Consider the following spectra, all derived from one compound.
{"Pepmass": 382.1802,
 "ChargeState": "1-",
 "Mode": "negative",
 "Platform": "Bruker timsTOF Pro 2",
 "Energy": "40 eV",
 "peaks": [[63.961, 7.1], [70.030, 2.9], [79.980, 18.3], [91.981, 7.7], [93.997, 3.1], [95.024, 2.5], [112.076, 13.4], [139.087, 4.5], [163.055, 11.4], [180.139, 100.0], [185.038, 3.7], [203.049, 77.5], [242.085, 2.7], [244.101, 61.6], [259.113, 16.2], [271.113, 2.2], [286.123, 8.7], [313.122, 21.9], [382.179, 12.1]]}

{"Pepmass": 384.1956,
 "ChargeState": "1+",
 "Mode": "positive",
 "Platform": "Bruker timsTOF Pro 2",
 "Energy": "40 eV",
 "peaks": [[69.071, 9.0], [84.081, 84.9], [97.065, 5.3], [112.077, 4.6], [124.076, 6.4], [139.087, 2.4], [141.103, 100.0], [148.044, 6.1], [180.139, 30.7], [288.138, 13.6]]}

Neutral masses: 383.1875 from 382.1802 as [M-H]-; 383.1883 from 384.1956 as [M+H]+.
Question: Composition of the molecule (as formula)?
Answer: C18H29N3O4S
Question: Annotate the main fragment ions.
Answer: from the [M-H]- precursor, 313.122 C14H21N2O4S-; 244.101 C11H18NO3S-; 203.049 C7H11N2O3S-; 180.139 C11H18NO-; 79.980 H2NO2S-
Question: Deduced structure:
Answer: CC(C)c1cc(CNS(=O)(=O)C2CCCN(C(=O)C3CCCC3)C2)on1
